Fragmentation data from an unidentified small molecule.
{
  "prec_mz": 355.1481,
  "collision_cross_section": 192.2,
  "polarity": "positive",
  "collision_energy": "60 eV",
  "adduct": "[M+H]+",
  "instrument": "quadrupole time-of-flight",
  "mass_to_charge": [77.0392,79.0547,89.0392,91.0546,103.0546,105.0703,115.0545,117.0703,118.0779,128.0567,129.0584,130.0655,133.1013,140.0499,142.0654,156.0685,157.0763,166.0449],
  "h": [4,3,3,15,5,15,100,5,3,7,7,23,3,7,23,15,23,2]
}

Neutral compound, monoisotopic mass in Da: 354.1402. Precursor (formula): C20H23N2O2S+. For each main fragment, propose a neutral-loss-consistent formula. 157.0763 C10H9N2+, 156.0685 C10H8N2+, 142.0654 C10H8N+, 140.0499 C10H6N+, 130.0655 C9H8N+, 129.0584 C9H7N+, 117.0703 C9H9+, 115.0545 C9H7+. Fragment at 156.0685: C10H8N2+. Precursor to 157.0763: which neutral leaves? C10H14O2S. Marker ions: 77.0392 = phenyl. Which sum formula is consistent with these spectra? C20H22N2O2S. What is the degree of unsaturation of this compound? 11. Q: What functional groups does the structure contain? sulfonamide, benzene ring, pyridine. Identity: 4-tert-butyl-N-[(isoquinolin-1-yl)methyl]benzene-1-sulfonamide. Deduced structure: CC(C)(C)c1ccc(S(=O)(=O)NCc2nccc3ccccc23)cc1.
